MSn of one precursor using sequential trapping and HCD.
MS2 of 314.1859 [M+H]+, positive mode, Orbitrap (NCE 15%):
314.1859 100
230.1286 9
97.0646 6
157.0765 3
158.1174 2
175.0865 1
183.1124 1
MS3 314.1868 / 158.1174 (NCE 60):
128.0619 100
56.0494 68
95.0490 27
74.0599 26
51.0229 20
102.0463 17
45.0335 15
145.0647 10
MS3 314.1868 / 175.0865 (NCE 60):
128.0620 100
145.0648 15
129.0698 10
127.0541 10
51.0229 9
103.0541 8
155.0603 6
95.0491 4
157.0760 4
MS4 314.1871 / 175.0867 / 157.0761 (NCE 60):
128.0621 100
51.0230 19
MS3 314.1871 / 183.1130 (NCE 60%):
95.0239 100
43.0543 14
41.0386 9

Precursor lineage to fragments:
C18H24N3O2+, minus C10H8N2 gives C8H16NO2+
C18H24N3O2+, minus C8H13NO gives C10H11N2O+, minus H2O gives C10H9N2+
Formula	C18H23N3O2
Smiles	c1ccccc1-c1cc(CN2CCOC3(CCCOC3)C2)[nH]n1
